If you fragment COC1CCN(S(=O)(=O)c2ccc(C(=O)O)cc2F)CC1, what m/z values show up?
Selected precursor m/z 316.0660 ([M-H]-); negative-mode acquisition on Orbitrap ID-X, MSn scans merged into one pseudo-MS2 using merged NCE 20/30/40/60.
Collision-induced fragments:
```
#1 63.962;12 (O2S-)
#2 64.970;15 (HO2S-)
#3 75.024;5 (C6H3-)
#4 92.027;24 (C6H4O-)
#5 93.035;17 (C6H5O-)
#6 94.022;4 (C6H3F-)
#7 94.996;2
#8 95.030;2 (C6H4F-)
#9 108.022;65
#10 138.986;7 (C6H3O2S-)
#11 155.989;8 (C6H4O3S-)
#12 156.997;14 (C6H5O3S-)
#13 157.984;5 (C6H3FO2S-)
#14 158.992;3 (C6H4FO2S-)
#15 178.054;6 (C6H12NO3S-)
#16 220.043;2 (C11H10NO2S-)
#17 252.070;7 (C12H14NO3S-)
#18 270.080;100
#19 272.076;3 (C12H15FNO3S-)
#20 316.066;18 (C13H15FNO5S-)
```
